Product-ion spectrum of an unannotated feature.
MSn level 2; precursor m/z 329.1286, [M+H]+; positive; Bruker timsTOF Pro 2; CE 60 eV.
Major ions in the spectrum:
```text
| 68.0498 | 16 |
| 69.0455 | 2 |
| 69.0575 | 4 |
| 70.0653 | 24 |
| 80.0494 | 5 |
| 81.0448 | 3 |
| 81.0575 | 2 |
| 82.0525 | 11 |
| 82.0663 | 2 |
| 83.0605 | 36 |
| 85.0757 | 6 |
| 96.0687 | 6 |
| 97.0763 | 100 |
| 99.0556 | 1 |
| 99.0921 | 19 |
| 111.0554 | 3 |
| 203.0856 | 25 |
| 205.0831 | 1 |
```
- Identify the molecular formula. C13H20N4O4S
- Proposed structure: Cc1cc(NC(=O)CN2CCN(S(=O)(=O)C3CC3)CC2)no1
